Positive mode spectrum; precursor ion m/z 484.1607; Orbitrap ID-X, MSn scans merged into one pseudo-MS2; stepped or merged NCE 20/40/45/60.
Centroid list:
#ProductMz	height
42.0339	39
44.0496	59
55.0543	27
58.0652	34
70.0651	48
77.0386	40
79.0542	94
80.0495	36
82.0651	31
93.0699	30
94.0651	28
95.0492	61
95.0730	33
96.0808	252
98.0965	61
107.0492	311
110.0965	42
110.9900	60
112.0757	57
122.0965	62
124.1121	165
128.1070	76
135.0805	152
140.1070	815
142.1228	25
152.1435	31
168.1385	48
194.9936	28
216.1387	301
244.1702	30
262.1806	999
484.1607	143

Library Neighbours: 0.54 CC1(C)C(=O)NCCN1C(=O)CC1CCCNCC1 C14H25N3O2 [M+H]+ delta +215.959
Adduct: [M]+
Formula: C26H30NO4S2+
Fragments: 262.1806 C16H24NO2+, 216.1387 C14H18NO+, 140.1070 C8H14NO+, 107.0492 C7H7O+, 96.0808 C6H10N+
Class: Organoheterocyclic compounds > Quinuclidines
Name: Aclidinium
Smiles: O=C(OC1C[N+]2(CCCOc3ccccc3)CCC1CC2)C(O)(c1cccs1)c1cccs1
